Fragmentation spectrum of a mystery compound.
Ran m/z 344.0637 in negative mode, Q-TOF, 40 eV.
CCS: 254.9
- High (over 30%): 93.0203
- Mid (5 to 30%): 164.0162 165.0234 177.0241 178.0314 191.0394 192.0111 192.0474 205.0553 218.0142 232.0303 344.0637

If [M-H]- is correct, the neutral compound is 344.0637 + 1.0073 = 345.0710 Da.
Candidates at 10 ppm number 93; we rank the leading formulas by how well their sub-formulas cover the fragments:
C12H13F2N5O3S +0.8 ppm, 100%
C17H16ClN3OS +2.1 ppm, 100%
C15H15N5OS2 -2.4 ppm, 100%
C16H16N3O2PS +2.6 ppm, 100%
Rather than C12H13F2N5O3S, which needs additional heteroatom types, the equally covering C15H15N5OS2 is selected (-2.4 ppm, RDBE 11).
Candidate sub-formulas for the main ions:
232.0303 C9H6N5OS-, loss of C6H8S
218.0142 C8H4N5OS-, loss of C7H10S
192.0111 C7H4N4OS-, loss of C8H10NS
177.0241 C7H5N4S-, loss of C8H9NOS
165.0234 C6H5N4S-, loss of C9H9NOS
164.0162 C8H6NOS-, loss of C7H8N4S
Fragment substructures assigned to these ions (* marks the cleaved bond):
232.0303 *c1nc(-c2nnc[nH]2)sc1C(=O)N(*)C1CC1
218.0142 *CN(*)C(=O)c1sc(-c2nnc[nH]2)nc1C
192.0111 *C(=O)c1sc(-c2nnc[nH]2)nc1C
165.0234 *c1sc(-c2nnc[nH]2)nc1C
Structure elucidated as Cc1nc(-c2nnc[nH]2)sc1C(=O)N(Cc1ccsc1)C1CC1; its formula is C15H15N5OS2.
